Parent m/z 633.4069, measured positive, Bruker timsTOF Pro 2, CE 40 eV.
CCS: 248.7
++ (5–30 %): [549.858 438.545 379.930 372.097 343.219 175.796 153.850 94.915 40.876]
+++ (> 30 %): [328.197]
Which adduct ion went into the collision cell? [2M+Na]+
Which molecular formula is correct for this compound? C17H27N3O2
Parent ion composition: C34H54N6NaO4+
